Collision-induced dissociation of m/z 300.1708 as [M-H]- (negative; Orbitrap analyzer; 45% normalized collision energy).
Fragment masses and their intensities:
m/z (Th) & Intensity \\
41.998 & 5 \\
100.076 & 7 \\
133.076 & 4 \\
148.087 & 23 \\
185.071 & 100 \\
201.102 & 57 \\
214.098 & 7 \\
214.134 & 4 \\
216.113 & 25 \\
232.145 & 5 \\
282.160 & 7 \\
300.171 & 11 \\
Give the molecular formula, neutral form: C17H23N3O2. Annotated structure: CCCCC(=O)NN=C(C)c1cccc(NC(=O)C2CC2)c1.
